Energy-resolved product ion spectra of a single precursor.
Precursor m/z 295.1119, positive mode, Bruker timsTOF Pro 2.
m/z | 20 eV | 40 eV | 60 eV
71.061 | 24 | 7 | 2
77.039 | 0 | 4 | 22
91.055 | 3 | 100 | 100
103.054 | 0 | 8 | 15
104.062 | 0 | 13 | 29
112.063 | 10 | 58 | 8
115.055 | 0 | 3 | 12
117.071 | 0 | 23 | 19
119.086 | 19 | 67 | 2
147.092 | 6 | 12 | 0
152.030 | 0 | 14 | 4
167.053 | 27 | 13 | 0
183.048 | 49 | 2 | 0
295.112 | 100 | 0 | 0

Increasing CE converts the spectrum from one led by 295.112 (C14H19N2O3S+) to one led by 91.055 (C7H7+).
1. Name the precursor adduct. [M+H]+
2. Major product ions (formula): 183.048 C9H11O2S+, 167.053 C9H11OS+, 152.030 C8H8OS+, 119.086 C9H11+, 117.071 C9H9+, 112.063 C5H8N2O+, 104.062 C8H8+, 103.054 C8H7+
3. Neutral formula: C14H18N2O3S
4. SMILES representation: CC(C)c1ccc(S(=O)(=O)Cc2nc(CC)no2)cc1
